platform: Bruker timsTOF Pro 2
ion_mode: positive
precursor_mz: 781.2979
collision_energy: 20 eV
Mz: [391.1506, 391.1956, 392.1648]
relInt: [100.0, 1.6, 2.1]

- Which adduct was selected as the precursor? [2M+H]+
- Elemental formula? C20H18N6O3
- Write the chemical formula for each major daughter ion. 391.1506 C20H19N6O3+
